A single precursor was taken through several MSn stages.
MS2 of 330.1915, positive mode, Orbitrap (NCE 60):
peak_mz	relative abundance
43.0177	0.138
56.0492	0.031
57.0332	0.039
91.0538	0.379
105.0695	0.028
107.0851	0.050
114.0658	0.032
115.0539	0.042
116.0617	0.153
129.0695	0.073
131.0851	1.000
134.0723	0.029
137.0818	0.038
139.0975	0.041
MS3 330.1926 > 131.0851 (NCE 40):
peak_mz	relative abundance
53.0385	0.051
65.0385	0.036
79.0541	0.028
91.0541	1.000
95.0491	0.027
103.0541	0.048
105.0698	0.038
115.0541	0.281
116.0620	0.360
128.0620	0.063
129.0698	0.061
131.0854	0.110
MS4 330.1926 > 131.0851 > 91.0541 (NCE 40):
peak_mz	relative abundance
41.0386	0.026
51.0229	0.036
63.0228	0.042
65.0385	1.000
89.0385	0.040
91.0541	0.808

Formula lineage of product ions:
C17H24N5O2+ -(C7H13N5O2)-> C10H11+ -(C3H4)-> C7H7+
Which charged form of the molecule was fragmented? [M+H]+. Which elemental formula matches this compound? C17H23N5O2. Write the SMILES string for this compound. Cc1nc2n(n1)CCN(C(=O)NCc1ccc(C(C)(C)O)cc1)C2.
